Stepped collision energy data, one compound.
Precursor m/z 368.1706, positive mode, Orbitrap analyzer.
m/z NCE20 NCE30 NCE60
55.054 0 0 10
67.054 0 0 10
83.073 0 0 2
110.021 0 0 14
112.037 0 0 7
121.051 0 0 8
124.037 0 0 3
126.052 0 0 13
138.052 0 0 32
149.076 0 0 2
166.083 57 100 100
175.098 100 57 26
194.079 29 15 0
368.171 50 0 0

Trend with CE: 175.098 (C9H11N4+) dominant early, 166.083 (C7H11F3N+) dominant late.
ADDUCT	[M+H]+
FRAGMENTS	194.079 C8H11F3NO+, 175.098 C9H11N4+, 166.083 C7H11F3N+, 138.052 C5H7F3N+, 126.052 C4H7F3N+, 110.021 C3H3F3N+, 67.054 C5H7+, 55.054 C4H7+
FORMULA	C17H20F3N5O
SMILES	Cn1cnc(-c2cccc(NC(=O)C3CCCN(CC(F)(F)F)C3)c2)n1
